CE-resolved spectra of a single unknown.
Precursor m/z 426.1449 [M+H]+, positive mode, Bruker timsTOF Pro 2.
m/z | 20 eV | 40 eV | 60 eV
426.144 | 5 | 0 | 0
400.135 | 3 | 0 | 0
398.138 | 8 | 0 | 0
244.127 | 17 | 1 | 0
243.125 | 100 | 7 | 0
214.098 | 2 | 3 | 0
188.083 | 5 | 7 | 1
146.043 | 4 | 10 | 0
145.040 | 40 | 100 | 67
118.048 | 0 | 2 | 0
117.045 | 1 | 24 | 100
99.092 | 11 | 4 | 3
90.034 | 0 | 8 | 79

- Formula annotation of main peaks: 145.040 C8H5N2O+, 117.045 C7H5N2+, 99.092 C5H11N2+, 90.034 C6H4N+
- Write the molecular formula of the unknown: C20H20ClN7O2
- Structure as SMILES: O=C(CN1CCN(C(=O)c2cccc(-n3cnnn3)c2)CC1)Nc1ccccc1Cl
